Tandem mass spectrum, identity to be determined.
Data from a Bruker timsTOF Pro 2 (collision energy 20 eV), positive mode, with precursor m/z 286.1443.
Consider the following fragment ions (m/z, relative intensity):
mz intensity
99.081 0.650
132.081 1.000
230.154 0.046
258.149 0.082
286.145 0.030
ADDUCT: [M+H-NH3]+
FORMULA: C17H22N2O3
SMILES: CC1CC(C)C(C(=O)N2Cc3ccccc3CC2C(N)=O)O1
